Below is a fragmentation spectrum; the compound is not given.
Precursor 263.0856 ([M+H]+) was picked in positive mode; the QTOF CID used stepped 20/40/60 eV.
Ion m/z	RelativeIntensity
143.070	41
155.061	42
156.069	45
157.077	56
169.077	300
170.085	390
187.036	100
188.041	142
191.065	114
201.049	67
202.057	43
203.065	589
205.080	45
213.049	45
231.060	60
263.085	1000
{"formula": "C13H14N2O2S", "smiles": "COCC(=O)Nc1cccnc1-c1csc(C)c1", "name": "2-methoxy-N-[2-(5-methylthiophen-3-yl)pyridin-3-yl]acetamide"}
